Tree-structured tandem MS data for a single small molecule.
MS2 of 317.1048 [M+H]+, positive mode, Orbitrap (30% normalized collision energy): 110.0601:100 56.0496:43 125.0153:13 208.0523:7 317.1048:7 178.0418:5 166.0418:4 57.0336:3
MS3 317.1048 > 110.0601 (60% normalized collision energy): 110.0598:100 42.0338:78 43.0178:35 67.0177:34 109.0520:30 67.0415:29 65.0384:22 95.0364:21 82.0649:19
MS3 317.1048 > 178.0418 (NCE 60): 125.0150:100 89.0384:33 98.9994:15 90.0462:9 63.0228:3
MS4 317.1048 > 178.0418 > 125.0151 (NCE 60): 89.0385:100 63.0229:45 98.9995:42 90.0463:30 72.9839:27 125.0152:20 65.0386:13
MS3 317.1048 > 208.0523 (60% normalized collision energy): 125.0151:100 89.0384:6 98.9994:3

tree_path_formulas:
C17H18ClN2O2+ -(C11H10ClNO)-> C6H8NO+
C17H18ClN2O2+ -(C7H9NO2)-> C10H9ClN+ -(C3H3N)-> C7H6Cl+
C17H18ClN2O2+ -(C6H7NO)-> C11H11ClNO+
FORMULA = C17H17ClN2O2
SMILES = Cc1cc(OC2CN(C(=O)Cc3ccc(Cl)cc3)C2)ccn1
